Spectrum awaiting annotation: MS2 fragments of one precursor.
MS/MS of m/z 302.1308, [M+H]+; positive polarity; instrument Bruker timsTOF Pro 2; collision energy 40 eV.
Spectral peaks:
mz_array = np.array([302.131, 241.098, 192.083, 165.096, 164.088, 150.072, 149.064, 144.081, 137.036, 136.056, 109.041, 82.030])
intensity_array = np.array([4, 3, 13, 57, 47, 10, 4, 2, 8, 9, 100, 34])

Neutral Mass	301.1227
Precursor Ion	C16H17FN3O2+
Formula	C16H16FN3O2
Name	8-fluoro-1-(6-methoxypyrimidine-4-carbonyl)-3-methyl-1,2,3,4-tetrahydroquinoline
Smiles	COc1cc(C(=O)N2CC(C)Cc3cccc(F)c32)ncn1
